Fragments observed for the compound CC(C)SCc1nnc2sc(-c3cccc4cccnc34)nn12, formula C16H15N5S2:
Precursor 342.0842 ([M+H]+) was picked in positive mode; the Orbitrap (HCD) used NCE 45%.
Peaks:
83.9900 78
114.0118 8
145.9839 8
155.0600 100
172.0213 10
241.0539 7
266.0492 19 C13H8N5S+
267.0570 10 C13H9N5S+
